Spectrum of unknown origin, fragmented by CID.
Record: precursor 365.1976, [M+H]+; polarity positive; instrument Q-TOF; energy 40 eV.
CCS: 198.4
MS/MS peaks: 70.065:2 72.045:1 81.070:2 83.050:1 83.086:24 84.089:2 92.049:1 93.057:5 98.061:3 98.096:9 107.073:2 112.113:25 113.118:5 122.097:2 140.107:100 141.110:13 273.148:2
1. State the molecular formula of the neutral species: C21H24N4O2
2. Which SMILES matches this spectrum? CC1CC(c2nc(-c3ccc(OCc4cccnc4)cc3)no2)CCN1C
